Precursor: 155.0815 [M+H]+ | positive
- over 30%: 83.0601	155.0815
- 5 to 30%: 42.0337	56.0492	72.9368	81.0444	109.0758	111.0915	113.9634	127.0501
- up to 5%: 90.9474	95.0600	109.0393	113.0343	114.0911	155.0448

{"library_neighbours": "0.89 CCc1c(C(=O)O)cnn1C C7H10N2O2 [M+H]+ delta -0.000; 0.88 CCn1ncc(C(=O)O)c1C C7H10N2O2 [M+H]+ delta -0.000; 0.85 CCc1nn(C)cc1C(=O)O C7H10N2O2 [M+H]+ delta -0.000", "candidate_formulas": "C7H10N2O2 (0.0 ppm)", "formula": "C7H10N2O2", "fragments": "127.0501 C5H7N2O2+, 111.0915 C6H11N2+, 109.0758 C6H9N2+, 83.0601 C4H7N2+, 81.0444 C4H5N2+", "smiles": "CC(C)n1ccnc1C(=O)O", "instrument": "Orbitrap ID-X", "collision_energy": "NCE 20/30/60 merged"}
